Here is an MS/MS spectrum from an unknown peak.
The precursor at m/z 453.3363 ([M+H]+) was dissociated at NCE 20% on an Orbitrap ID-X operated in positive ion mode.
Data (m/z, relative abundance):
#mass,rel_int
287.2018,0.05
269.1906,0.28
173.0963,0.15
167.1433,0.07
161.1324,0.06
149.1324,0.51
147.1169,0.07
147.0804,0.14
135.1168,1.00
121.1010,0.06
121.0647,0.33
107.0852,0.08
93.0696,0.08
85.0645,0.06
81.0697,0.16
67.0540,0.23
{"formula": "C30H44O3", "smiles": "C(CCCCC=C)CCCC(=O)OC1CCC2C3CCC4=CC(=O)C=CC4(C)C3CCC12C", "name": "Boldenone undecylenate"}
